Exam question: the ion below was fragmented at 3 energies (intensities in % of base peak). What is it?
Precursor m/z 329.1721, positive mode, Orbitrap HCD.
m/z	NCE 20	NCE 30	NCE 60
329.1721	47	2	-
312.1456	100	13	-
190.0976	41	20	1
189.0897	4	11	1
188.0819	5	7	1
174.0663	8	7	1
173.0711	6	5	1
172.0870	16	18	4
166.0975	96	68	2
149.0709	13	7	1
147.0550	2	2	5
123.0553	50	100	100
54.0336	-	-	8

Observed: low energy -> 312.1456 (C16H18N5O2+) base peak; high energy -> 123.0553 (C6H7N2O+) base peak.
{"adduct": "[M+H]+", "fragments": "312.1456 C16H18N5O2+, 190.0976 C10H12N3O+, 189.0897 C10H11N3O+, 172.0870 C10H10N3+, 166.0975 C8H12N3O+, 149.0709 C8H9N2O+, 123.0553 C6H7N2O+", "formula": "C16H20N6O2", "smiles": "Cc1cc(C(=O)N2CCN(c3ncccc3C(N)=O)CC2)n(C)n1"}
